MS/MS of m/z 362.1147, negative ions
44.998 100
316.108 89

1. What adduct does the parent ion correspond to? [M+HCOO]-
2. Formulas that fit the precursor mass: C19H15N3O2 (+0.2 ppm), C9H21F2N5OS2 (+3.0 ppm), C8H18ClF2N7O2 (-4.3 ppm); 26 CHNOPSFCl formulas within 5 ppm
3. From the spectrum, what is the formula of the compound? C19H15N3O2
4. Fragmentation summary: 316.108 C19H14N3O2-
5. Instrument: Orbitrap ID-X
6. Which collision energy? 20% (normalized)
